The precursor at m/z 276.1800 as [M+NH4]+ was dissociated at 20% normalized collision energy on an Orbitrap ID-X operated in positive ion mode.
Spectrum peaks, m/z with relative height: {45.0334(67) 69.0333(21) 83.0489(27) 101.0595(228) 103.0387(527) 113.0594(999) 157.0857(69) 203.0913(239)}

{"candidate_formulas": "C7H15FN10 (-1.3 ppm), C13H22O5 (-2.1 ppm), C9H18F4N4 (-2.3 ppm); 4 CHNOPSFCl formulas within 5 ppm", "formula": "C13H22O5", "precursor_ion": "C13H26NO5+", "groups": "ester, alkyne", "smiles": "C#CCOCCOCCOCC(=O)OC(C)(C)C", "name": "PROPARGYL-PEG2-CH2CO2TBU"}
